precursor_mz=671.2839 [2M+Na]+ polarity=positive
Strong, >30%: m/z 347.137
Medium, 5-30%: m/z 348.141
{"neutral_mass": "324.1474", "formula": "C19H20N2O3", "instrument": "Bruker timsTOF Pro 2", "collision_energy": "20 eV", "ccs": "248.5"}
